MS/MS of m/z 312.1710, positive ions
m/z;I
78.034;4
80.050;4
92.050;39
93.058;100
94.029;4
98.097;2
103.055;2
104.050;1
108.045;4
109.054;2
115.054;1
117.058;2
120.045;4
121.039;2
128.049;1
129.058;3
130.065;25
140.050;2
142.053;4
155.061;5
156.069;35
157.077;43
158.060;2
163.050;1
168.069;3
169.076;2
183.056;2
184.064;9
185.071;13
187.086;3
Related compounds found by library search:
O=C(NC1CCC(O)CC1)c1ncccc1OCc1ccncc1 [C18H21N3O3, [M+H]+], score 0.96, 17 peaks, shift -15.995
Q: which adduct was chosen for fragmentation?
[M+H]+
What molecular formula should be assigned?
C18H21N3O2
Peak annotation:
185.071 C11H9N2O+; 157.077 C10H9N2+; 156.069 C10H8N2+; 93.058 C6H7N+; 92.050 C6H6N+
What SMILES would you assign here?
O=C(NC1CCCCC1)c1ncccc1OCc1ccncc1
Instrument:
Bruker timsTOF Pro 2
Which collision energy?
60 eV
CCS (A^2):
184.0
